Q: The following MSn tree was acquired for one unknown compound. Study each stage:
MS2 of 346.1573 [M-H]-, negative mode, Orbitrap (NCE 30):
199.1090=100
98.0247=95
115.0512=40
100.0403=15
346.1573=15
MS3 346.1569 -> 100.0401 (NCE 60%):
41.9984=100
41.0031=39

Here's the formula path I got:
C18H21FN3O3- -(C14H15FN2O)-> C4H6NO2-
Q: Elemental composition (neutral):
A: C18H22FN3O3
Q: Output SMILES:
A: CC(=O)NC(Cc1c[nH]c2cc(F)ccc12)C(=O)N1CCC(CO)C1
